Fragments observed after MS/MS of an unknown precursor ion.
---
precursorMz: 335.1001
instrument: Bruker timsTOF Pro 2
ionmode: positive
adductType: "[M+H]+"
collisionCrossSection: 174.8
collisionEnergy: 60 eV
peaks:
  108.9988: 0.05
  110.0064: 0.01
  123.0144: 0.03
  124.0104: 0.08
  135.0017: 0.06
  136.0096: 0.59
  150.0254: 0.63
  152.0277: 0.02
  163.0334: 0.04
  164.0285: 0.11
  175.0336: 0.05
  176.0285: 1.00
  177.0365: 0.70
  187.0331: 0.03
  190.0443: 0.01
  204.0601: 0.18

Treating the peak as [M+H]+ leaves a neutral of 335.1001 - 1.0073 = 334.0928 Da.
90 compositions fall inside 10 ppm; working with C15H18N4OS2 (+1.9 ppm; RDBE 9).
My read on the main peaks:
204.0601 C10H10N3S+, loss of C5H9NOS
176.0285 C8H6N3S+, loss of C7H13NOS
164.0285 C7H6N3S+, loss of C8H13NOS
150.0254 C7H6N2S+, loss of C8H13N2OS
136.0096 C6H4N2S+, loss of C9H15N2OS
Taken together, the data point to O=C(C1CCCN1c1ncnc2ccsc12)N1CCSCC1 (C15H18N4OS2).
